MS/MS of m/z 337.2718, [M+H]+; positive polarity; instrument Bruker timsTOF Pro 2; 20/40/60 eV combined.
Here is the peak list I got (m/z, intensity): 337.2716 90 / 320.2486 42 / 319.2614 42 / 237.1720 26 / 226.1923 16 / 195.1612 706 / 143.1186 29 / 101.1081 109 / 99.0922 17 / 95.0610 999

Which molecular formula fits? C17H32N6O
Compound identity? N-(1-amino-4-methylpentan-2-yl)-4-[(1-methyl-1H-pyrazol-4-yl)methyl]-1,4-diazepane-1-carboxamide
Predicted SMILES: CC(C)CC(CN)NC(=O)N1CCCN(Cc2cnn(C)c2)CC1
